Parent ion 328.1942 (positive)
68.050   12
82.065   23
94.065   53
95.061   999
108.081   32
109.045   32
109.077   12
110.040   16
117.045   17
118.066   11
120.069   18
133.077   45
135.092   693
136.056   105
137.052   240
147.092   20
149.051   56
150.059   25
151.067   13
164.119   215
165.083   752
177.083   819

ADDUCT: [M+H]+
NEUTRAL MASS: 327.1859
CANDIDATE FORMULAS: C18H22FN5 (+3.1 ppm), C14H30FNO4S (-3.2 ppm), C15H26FN5S (-7.2 ppm); 24 CHNOPSFCl formulas within 10 ppm
FORMULA: C18H22FN5
DIAGNOSTIC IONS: 109.045 = fluorobenzyl
SMILES: CCn1c(CN2CCCC2c2cnn(C)c2)nc2c(F)cccc21
INSTRUMENT: Bruker timsTOF Pro 2
COLLISION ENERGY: 40 eV
CCS: 173.2
